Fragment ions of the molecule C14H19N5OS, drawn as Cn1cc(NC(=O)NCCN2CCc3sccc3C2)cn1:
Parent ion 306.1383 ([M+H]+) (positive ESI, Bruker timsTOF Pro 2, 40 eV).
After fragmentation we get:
mass/charge | RelativeIntensity [%]
73.0767 | 5
96.0563 | 6
98.0721 | 3
99.0562 | 6
124.0513 | 10
166.0698 | 12
167.0939 | 100
Ion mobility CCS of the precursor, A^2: 176.2
